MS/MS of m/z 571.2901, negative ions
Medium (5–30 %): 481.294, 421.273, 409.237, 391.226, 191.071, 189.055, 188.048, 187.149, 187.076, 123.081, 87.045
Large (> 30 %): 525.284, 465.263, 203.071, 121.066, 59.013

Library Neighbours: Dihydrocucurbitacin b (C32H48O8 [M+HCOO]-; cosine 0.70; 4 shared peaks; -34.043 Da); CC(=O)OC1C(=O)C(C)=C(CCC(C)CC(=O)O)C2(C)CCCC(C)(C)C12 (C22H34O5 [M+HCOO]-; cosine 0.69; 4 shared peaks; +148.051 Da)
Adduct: [M+HCOO]-
Candidate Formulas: C32H43FO3S (+0.4 ppm), C31H42O7 (-2.2 ppm), C27H38F4N4O2 (-2.3 ppm); 102 CHNOPSFCl formulas within 5 ppm
Formula: C31H42O7
Fragments: 525.284 C31H41O7-; 203.071 C12H11O3-; 59.013 C2H3O2-
Neutral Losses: CH2O2 (formic acid from the adduct) to 525.284
Diagnostic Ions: 59.013 = acetate or sugar cross-ring ion
Smiles: CC(=O)OC1CC2(C)C(CCC3C4(C)C=CC(=O)C(C)C4C(O)C(=O)C32C)C1=C(CCC=C(C)C)C(=O)O
Name: Helvolinic acid
Reported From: Chaetomidium setosum, Cephalosporium caerulens
Instrument: Orbitrap ID-X, MSn scans merged into one pseudo-MS2
Collision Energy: merged NCE 15/20/40/60
